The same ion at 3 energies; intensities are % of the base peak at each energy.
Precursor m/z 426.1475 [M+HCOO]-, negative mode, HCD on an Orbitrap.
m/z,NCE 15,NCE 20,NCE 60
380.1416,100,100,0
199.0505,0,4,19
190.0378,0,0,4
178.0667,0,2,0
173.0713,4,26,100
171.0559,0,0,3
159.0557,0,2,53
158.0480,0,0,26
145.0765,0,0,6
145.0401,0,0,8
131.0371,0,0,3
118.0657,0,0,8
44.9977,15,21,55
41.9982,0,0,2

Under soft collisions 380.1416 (C21H19FN3O3-) leads; under hard collisions 173.0713 (C10H9N2O-) leads.
Fragmentation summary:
380.1416 C21H19FN3O3-, 199.0505 C11H7N2O2-, 173.0713 C10H9N2O-, 159.0557 C9H7N2O-
Best-fit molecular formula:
C21H20FN3O3
Structural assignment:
C1CC(NC(=O)Cn2c(C)nc3ccccc3c2=O)c2cc(OC)c(F)cc21
